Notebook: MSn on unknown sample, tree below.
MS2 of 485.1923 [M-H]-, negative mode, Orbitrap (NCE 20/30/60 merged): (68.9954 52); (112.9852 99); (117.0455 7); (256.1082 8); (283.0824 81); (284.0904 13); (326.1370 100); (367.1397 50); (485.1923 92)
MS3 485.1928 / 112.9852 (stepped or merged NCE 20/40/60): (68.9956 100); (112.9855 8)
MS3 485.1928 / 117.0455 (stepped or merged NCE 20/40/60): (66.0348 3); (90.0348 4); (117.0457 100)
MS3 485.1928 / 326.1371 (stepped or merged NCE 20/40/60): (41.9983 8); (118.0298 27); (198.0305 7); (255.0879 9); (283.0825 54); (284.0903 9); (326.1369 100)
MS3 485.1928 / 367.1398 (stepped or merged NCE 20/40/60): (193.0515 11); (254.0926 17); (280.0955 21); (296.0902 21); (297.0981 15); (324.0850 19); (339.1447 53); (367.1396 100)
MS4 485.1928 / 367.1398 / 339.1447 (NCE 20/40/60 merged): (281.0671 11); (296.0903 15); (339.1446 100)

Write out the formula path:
C26H25N6O4-, minus C19H20N4O4 gives C7H5N2-
C26H25N6O4-, minus C9H7N2O gives C17H18N4O3-
C26H25N6O4-, minus C7H6N2 gives C19H19N4O4-, minus CO gives C18H19N4O3-
{"formula": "C26H26N6O4", "name": "N-(4-cyanophenyl)-2-[4-(2,6-dioxo-1,3-dipropyl-9H-purin-8-yl)phenoxy]acetamide", "smiles": "c1(OCC(=O)Nc2ccc(C#N)cc2)ccc(-c2nc3c([nH]2)c(=O)n(CCC)c(=O)n3CCC)cc1"}
